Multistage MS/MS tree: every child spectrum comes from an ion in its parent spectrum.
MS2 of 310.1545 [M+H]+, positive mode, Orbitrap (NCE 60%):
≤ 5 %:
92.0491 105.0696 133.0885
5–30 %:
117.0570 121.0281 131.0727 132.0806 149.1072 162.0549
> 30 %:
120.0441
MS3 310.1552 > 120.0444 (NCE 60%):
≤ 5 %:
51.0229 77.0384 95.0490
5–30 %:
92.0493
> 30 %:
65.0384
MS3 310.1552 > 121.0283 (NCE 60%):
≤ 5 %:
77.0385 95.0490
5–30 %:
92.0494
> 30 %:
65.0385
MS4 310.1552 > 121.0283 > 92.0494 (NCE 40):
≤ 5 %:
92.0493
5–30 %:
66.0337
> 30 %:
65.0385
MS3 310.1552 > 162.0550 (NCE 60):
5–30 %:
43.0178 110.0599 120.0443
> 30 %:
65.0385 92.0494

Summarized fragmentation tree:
C18H20N3O2+ -(C11H14N2O)-> C7H6NO+
C18H20N3O2+ -(C9H12N2)-> C9H8NO2+
{"formula": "C18H19N3O2", "smiles": "CC(=O)Nc1ccc(C(=O)NCc2ccc(C3CC3)nc2)cc1"}
